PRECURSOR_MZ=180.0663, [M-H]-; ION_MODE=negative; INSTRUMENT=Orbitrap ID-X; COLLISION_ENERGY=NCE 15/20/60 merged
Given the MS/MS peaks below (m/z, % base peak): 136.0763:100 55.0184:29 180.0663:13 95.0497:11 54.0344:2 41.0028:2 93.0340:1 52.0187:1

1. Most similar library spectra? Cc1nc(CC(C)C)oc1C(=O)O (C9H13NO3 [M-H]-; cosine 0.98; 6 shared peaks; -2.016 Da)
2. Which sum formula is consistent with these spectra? C9H11NO3
3. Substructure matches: carboxylic acid
4. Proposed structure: C(=O)(O)c1oc(CC2CC2)nc1C
